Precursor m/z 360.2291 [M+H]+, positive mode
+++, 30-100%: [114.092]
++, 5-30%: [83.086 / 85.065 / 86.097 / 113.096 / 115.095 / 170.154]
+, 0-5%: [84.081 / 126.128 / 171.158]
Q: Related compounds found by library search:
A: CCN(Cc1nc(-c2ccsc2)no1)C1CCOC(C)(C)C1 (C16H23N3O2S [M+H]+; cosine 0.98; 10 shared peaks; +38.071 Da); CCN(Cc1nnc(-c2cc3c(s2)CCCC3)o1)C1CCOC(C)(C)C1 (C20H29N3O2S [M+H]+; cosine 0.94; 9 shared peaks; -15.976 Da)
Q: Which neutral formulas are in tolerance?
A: C20H29N3O3 (+2.6 ppm), C16H33F3NO2P (+4.8 ppm), C17H31ClFN5 (-9.4 ppm); 27 CHNOPSFCl formulas within 10 ppm
Q: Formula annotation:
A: C20H29N3O3
Q: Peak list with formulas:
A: 170.154 C10H20NO+, 114.092 C6H12NO+, 113.096 C7H13O+, 86.097 C5H12N+, 85.065 C5H9O+, 83.086 C6H11+
Q: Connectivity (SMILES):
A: CCOc1ccc(-c2noc(CN(CC)C3CCOC(C)(C)C3)n2)cc1
Q: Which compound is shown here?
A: N-{[3-(4-ethoxyphenyl)-1,2,4-oxadiazol-5-yl]methyl}-N-ethyl-2,2-dimethyloxan-4-amine
Q: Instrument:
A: Bruker timsTOF Pro 2
Q: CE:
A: 40 eV
Q: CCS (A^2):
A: 198.6
